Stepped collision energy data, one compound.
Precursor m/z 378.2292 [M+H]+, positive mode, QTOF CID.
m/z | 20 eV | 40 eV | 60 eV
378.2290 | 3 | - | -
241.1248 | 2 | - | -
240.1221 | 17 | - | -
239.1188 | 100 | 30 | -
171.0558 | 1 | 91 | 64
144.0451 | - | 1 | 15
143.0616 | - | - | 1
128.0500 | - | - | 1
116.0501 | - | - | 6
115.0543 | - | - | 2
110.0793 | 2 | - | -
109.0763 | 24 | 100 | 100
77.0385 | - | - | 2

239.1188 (C15H15N2O+) rules the low-energy spectrum, and 109.0763 (C6H9N2+) rules the high-energy one.
FRAGMENTS	239.1188 C15H15N2O+; 171.0558 C10H7N2O+; 144.0451 C9H6NO+; 109.0763 C6H9N2+
FORMULA	C22H27N5O
SMILES	Cc1c(CN(C)C(=O)c2cnn(C3CCCC3)c2-c2ccccc2)cnn1C
